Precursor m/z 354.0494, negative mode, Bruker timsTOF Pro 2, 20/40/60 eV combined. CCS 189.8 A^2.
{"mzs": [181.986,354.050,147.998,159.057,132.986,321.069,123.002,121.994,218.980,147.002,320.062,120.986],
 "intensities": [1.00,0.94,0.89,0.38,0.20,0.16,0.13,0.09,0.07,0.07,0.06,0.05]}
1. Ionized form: [M-H]-
2. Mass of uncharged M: 355.0562
3. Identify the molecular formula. C16H13N5OS2
4. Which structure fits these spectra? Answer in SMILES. Cc1cccc(-c2nc(CSc3nc(N)c4ccsc4n3)no2)c1
